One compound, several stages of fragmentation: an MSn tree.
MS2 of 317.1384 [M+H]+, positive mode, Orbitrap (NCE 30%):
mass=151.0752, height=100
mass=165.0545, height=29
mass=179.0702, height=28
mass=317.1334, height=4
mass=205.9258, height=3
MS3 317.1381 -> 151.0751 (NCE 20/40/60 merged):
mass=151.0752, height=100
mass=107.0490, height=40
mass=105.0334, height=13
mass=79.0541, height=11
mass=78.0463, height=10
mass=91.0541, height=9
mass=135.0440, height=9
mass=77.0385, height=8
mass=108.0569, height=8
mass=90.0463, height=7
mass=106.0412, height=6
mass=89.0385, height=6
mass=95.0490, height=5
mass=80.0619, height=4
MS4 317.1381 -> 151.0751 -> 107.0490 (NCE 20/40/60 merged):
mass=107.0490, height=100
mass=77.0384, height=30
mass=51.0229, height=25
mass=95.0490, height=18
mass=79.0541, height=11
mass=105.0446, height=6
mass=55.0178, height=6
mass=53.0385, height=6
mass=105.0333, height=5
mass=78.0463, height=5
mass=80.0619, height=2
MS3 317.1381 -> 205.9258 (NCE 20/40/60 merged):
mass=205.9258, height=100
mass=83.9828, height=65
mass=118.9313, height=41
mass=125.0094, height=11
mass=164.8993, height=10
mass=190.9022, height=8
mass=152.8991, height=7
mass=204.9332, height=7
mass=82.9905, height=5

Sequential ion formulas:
C18H21O5+ -(C9H10O3)-> C9H11O2+ -(C2H4O)-> C7H7O+
1. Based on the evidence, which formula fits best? C18H20O5
2. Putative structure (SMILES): COc1ccc(CC(=O)c2ccc(OC)c(OC)c2)cc1OC
